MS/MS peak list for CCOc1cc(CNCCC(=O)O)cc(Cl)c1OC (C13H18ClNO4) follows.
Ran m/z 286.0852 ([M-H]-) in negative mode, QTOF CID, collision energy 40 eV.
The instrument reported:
168.9942;100
171.0077;68
170.0018;58
198.0321;39 C9H9ClNO2-
126.9962;28 C6H4ClO-
168.9878;17
154.9907;12 C7H4ClO2-
146.0268;10 C8H4NO2-
